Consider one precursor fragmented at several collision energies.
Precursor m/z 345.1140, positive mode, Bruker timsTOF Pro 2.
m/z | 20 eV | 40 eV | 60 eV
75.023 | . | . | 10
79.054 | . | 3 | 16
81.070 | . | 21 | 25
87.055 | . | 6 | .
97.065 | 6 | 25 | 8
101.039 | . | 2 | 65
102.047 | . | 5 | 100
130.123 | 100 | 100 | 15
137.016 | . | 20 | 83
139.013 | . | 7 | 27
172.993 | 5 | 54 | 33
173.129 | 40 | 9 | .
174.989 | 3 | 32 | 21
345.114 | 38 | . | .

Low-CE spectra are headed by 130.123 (C7H16NO+); high-CE spectra are headed by 102.047 (C8H6+).
What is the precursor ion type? [M+H]+
Molecular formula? C16H22Cl2N2O2
2D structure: CC(NC(=O)N(C)CC1CCCOC1)c1ccc(Cl)cc1Cl
